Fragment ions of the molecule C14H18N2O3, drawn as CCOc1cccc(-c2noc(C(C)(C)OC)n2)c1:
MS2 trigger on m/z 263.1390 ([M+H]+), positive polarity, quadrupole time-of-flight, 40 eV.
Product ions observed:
**Strong (>30%)** 73.0655 [C4H9O+]
**Medium (5-30%)** 120.0448, 135.0560 [C7H7N2O+]
**Weak (<5%)** 84.0817, 93.0339 [C6H5O+], 134.0603, 175.0876 [C10H11N2O+]
Ion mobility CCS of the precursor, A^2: 157.0
